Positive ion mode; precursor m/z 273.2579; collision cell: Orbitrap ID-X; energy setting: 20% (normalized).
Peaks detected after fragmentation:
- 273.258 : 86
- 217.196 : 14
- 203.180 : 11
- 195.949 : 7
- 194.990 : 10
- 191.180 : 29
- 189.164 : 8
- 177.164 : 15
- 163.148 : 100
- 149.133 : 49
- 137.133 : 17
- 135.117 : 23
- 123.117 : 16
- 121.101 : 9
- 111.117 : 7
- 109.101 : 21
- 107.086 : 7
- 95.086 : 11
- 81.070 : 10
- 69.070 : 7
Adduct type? [M+H-2H2O]+
Provide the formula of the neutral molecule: C20H36O2
Class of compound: Diterpenoids
NP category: Terpenoids; Diterpenoids
Identify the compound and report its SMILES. C1CCC2(C)C(CCC(C)(O)C2CCC(C)(O)C=C)C1(C)C
Q: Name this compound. Sclareol
